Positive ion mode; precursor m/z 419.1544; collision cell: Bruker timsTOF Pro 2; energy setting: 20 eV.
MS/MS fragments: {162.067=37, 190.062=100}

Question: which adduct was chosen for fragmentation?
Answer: [M+H]+
Question: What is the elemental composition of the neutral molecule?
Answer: C23H22N4O2S
Question: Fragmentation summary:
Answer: 190.062 C9H8N3O2+; 162.067 C8H8N3O+
Question: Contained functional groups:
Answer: amide, benzene ring, pyrazole, pyrimidine
Question: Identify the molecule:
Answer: N-{4-[(2,4-dimethylphenyl)sulfanyl]phenyl}-2-{5-methyl-7-oxo-4H,7H-pyrazolo[1,5-a]pyrimidin-6-yl}acetamide
Question: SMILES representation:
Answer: Cc1ccc(Sc2ccc(NC(=O)Cc3c(C)[nH]c4ccnn4c3=O)cc2)c(C)c1
